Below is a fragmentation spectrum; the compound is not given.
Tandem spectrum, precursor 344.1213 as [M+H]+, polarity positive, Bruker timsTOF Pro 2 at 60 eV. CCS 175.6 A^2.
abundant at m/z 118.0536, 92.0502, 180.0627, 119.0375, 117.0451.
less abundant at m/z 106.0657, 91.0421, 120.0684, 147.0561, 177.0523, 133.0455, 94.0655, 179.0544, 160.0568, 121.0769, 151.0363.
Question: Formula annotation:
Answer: C18H15F2N3O2
Question: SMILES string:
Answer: O=C(c1ccc2cncn2c1)N1CC(O)CC1c1ccc(F)c(F)c1
